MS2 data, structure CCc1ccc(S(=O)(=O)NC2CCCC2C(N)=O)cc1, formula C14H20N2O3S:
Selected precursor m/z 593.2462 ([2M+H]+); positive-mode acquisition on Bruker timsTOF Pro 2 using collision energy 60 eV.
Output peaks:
67.0550	9
95.0499	96
103.0550	7
105.0677	15
105.0714	80
133.0759	5
133.0838	5
169.0328	100
252.1046	12
280.1001	27
CCS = 235.9
